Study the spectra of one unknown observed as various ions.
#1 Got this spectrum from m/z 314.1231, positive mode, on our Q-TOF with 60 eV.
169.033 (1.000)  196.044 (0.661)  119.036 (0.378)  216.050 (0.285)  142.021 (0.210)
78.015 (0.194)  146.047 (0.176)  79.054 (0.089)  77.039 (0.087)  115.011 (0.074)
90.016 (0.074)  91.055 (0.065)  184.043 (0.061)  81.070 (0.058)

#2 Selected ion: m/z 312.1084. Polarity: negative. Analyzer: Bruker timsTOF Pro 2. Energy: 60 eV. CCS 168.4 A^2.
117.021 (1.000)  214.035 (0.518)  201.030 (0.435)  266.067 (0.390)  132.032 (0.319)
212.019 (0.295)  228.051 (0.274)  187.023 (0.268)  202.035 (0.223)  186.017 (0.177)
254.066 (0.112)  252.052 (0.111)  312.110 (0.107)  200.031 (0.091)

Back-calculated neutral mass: 313.1158 from 314.1231 as [M+H]+, 313.1157 from 312.1084 as [M-H]-.
1. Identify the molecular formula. C13H14F3N5O
2. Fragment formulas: from the [M-H]- precursor, 266.067 C11H7F3N5-; 228.051 C8H5F3N5-; 214.035 C7H3F3N5-; 212.019 C7HF3N5-; 117.021 C5HN4-
3. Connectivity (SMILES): FC(F)(F)c1nc(N2CCC3(CCOC3)C2)c2nc[nH]c2n1
